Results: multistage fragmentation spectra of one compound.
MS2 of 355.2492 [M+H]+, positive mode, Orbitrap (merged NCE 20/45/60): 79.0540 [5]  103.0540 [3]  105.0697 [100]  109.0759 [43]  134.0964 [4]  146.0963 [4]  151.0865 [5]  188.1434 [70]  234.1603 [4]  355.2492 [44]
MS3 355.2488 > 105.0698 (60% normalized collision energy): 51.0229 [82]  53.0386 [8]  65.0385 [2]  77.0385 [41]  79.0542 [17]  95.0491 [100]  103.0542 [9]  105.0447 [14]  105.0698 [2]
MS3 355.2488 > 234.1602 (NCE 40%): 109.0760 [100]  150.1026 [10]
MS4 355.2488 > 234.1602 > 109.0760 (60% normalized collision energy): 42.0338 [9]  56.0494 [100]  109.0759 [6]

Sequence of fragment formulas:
C21H31N4O+ -(C13H22N4O)-> C8H9+
C21H31N4O+ -(C8H11N)-> C13H20N3O+ -(C7H11NO)-> C6H9N2+
Formula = C21H30N4O
Smiles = Cc1c(CCC(=O)NC2CCN(CCc3ccccc3)CC2)cnn1C
